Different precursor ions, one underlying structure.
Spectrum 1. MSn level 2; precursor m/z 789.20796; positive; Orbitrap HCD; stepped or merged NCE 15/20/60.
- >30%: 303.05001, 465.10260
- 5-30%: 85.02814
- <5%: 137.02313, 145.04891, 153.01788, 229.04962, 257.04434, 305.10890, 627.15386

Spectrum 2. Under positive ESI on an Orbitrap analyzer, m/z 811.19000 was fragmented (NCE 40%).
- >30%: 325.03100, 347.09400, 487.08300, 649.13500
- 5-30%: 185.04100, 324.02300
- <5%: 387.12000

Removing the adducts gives 788.2007 from 789.20796 as [M+H]+, 788.2008 from 811.19000 as [M+Na]+.
1. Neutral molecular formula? C33H40O22
2. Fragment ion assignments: from the [M+H]+ precursor, 465.10260 C21H21O12+, 303.05001 C15H11O7+, 257.04434 C14H9O5+, 153.01788 C7H5O4+, 85.02814 C4H5O2+
3. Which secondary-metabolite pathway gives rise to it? Shikimates and Phenylpropanoids / Flavonoids
4. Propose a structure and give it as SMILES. O=c1c(OC2OC(CO)C(O)C(O)C2O)c(-c2ccc(O)c(O)c2)oc2cc(OC3OC(COC4OC(CO)C(O)C(O)C4O)C(O)C(O)C3O)cc(O)c12
5. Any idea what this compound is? Quercetin 3-O-beta-D-glucose-7-O-beta-D-gentiobioside
6. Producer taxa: Gleditsia triacanthos
